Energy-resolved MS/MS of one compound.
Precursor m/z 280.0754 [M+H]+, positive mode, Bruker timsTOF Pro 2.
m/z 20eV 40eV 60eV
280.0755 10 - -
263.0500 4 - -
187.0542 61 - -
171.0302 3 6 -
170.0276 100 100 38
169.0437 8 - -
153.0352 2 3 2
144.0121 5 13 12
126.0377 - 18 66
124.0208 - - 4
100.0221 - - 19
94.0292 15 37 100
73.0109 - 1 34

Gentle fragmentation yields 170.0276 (C7H8NO2S+) as the main ion, while stronger fragmentation makes 94.0292 (C5H4NO+) the main ion.
1. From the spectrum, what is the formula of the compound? C12H13N3O3S
2. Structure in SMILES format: Cc1nc(C(C)NC(=O)c2ccc[nH]2)sc1C(=O)O
